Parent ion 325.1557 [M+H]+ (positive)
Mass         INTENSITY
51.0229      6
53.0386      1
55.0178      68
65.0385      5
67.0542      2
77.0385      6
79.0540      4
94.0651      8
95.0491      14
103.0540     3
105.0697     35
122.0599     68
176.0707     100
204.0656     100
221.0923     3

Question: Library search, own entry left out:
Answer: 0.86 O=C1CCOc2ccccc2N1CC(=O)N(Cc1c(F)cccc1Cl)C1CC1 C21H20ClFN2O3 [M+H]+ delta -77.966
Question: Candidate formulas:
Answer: C10H22FN6O3P (+2.8 ppm), C19H20N2O3 (+3.2 ppm), C11H21F5N2O3 (+3.7 ppm), C17H22F2N2S (+3.8 ppm); 20 CHNOPSFCl formulas within 5 ppm
Question: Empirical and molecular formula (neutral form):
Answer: C19H20N2O3
Question: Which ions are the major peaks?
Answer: 204.0656 C11H10NO3+; 176.0707 C10H10NO2+; 122.0599 C7H8NO+; 105.0697 C8H9+; 95.0491 C6H7O+; 94.0651 C6H8N+; 77.0385 C6H5+; 55.0178 C3H3O+
Question: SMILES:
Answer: CC(NC(=O)CN1C(=O)CCOc2ccccc21)c1ccccc1
Question: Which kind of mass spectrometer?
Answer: Orbitrap ID-X, MSn scans merged into one pseudo-MS2
Question: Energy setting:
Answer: merged NCE 15/20/40/60
